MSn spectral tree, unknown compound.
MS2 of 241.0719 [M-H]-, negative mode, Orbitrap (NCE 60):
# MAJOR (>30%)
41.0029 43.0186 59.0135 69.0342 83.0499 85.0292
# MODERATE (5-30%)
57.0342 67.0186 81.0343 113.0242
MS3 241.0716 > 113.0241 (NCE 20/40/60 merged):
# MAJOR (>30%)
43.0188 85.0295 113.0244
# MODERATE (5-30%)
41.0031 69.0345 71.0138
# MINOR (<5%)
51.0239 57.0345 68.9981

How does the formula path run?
C11H13O6- -(C6H8O3)-> C5H5O3-
From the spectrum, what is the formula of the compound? C11H14O6. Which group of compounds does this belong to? Organoheterocyclic compounds > Dihydrofurans > Furanones. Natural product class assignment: Polyketides / Cyclic polyketides / Fungal cyclic polyketides (Miscellaneous). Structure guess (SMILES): CC=CC1OC2=C(C(=O)OC2(C)O)C(O)C1O. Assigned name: Massarilactone D. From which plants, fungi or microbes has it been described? Carpobrotus edulis.
